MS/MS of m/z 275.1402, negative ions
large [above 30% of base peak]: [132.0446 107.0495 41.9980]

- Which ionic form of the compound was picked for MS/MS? [M-H]-
- What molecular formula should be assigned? C15H20N2O3
- Which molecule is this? 1-(3-hydroxy-4-methylbenzoyl)-N-methylpiperidine-2-carboxamide
- In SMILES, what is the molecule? CNC(=O)C1CCCCN1C(=O)c1ccc(C)c(O)c1
- Which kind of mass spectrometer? Orbitrap ID-X
- Energy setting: NCE 60%
